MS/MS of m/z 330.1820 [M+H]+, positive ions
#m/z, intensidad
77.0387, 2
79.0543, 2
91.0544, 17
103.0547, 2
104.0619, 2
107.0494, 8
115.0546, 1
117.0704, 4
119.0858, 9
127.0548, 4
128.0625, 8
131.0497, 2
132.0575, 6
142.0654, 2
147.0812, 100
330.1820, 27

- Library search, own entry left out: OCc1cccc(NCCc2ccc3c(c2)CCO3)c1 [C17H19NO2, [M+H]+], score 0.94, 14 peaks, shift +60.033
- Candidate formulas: C15H24FN3O4 (-1.1 ppm), C18H23N3O3 (+2.4 ppm), C10H28ClN7OS (-5.3 ppm), C12H24N7O2P (+5.5 ppm), C16H22F3N3O (+9.8 ppm); 36 CHNOPSFCl formulas within 10 ppm
- what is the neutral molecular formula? C18H23N3O3
- Assign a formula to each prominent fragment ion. 147.0812 C10H11O+, 128.0625 C10H8+, 119.0858 C9H11+, 107.0494 C7H7O+, 91.0544 C7H7+
- Which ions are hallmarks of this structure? 107.0494 = hydroxybenzyl, 91.0544 = benzyl/tropylium, 77.0387 = phenyl
- Resolved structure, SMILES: Cc1nnc(C2CN(CCc3ccc4c(c3)CCO4)CC(C)O2)o1
- Identity: (2R,6R)-4-[2-(2,3-dihydro-1-benzofuran-5-yl)ethyl]-2-methyl-6-(5-methyl-1,3,4-oxadiazol-2-yl)morpholine
- MS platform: Bruker timsTOF Pro 2
- Energy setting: 20/40/60 eV combined
- Collision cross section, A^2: 182.5
